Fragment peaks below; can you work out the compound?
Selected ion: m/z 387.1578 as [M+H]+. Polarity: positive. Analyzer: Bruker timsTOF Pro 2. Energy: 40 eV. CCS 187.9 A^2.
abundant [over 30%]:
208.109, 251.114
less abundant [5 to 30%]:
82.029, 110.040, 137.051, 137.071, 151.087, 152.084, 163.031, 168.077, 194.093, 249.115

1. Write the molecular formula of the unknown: C18H19FN6O3
2. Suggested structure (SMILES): Cn1c(N2CCC(NC(=O)c3ncc4c(F)cccn34)C2)cc(=O)n(C)c1=O
